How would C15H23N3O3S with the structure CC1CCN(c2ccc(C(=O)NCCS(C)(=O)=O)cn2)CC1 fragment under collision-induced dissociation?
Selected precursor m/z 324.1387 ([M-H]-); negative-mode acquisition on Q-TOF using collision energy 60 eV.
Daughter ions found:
             Peak m/z    relative abundance
-------------------------------------------
              63.9624                   100
              77.9786                    89
              78.9861                    87
              93.0024                    98
             183.0078                     5
Collision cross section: 187.5
